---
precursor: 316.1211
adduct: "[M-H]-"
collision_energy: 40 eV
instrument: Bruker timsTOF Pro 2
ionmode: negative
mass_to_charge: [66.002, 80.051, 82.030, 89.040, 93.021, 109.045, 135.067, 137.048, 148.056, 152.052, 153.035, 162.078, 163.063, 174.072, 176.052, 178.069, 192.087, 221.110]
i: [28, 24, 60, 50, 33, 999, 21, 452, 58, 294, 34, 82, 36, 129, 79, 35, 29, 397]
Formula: C15H16FN5O2
Smiles: Cc1ccc(C(=O)N2CCN(C(=O)c3c[nH]nn3)CC2)cc1F
